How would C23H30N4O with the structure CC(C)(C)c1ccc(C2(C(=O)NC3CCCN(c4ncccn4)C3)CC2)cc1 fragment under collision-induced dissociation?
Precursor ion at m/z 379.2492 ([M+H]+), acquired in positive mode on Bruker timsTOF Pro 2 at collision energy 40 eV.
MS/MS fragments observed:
+, 0-5%	115.054	284.201
++, 5-30%	108.056	131.086	134.072	173.133	379.251
+++, 30-100%	117.070	162.103
CCS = 197.8
